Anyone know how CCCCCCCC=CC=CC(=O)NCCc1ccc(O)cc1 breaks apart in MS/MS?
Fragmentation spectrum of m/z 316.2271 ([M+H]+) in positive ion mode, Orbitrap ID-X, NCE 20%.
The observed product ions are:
Dominant:
316.2274 [C20H30NO2+] 179.1434 [C12H19O+]
Intermediate:
121.0650 [C8H9O+] 95.0492 [C6H7O+] 97.1012 [C7H13+] 161.1326 [C12H17+] 107.0856 [C8H11+] 79.0543 [C6H7+]
Minor:
81.0336 [C5H5O+] 95.0856 [C7H11+] 93.0700 [C7H9+] 83.0492 [C5H7O+] 119.0857 [C9H11+] 73.0648 81.0702 [C6H9+]
